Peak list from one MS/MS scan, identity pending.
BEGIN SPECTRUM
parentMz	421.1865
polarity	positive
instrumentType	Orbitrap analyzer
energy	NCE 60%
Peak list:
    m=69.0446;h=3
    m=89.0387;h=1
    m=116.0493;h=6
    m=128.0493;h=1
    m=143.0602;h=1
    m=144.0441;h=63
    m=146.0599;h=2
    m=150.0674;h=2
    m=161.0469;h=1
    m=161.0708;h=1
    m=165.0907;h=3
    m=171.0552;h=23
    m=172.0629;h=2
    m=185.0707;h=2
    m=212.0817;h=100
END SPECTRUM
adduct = [M+H]+
precursor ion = C23H25N4O4+
formula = C23H24N4O4
groups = amide; methoxy; benzene ring; indole
smiles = COc1ccc(CCNC(=O)Cn2c(-c3nnc(C)o3)cc3ccccc32)cc1OC
